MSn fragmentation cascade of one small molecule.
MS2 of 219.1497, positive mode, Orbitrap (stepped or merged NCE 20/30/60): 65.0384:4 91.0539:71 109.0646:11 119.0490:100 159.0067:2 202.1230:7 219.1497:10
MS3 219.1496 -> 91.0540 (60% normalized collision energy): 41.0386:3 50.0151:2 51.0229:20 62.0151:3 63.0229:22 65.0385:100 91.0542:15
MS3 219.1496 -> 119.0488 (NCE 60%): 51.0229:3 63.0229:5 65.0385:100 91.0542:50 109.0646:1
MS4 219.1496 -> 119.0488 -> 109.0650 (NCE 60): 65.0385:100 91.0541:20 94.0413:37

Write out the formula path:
C13H19N2O+ -(C6H12N2O)-> C7H7+
C13H19N2O+ -(C5H12N2)-> C8H7O+
1. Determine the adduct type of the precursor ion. [M+H]+
2. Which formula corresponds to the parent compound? C13H18N2O
3. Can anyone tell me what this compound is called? 1-(2-METHYLBENZOYL)PIPERIDIN-4-AMINE
4. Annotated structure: Cc1ccccc1C(=O)N1CCC(N)CC1
